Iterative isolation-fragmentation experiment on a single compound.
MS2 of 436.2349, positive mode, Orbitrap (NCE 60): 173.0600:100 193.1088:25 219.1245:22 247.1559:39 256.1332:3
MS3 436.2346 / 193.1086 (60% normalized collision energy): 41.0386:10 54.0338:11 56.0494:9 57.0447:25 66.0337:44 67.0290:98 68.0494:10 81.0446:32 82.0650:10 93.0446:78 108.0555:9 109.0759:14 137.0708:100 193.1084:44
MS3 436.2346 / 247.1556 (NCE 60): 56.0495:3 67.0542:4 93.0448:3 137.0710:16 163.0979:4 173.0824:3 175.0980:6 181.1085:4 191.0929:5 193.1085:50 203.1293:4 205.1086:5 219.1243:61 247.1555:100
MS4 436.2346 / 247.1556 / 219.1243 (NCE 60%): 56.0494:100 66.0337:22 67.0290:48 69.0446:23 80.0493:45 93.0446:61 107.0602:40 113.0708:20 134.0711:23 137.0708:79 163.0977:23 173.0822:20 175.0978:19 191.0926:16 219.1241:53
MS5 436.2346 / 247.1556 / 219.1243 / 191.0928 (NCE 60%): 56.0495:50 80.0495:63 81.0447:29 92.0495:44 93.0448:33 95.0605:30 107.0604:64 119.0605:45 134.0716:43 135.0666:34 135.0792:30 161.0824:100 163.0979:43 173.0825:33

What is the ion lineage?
C24H30N5O3+, minus C15H17NO2 gives C9H13N4O+
C24H30N5O3+, minus C11H11NO2 gives C13H19N4O+, minus C2H4 gives C11H15N4O+, minus C2H4 gives C9H11N4O+
Precursor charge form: [M+H]+. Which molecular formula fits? C24H29N5O3. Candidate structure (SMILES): CCc1ccc2occ(C(=O)NC3CCCN(c4cc(N5CCOCC5)ncn4)C3)c2c1.
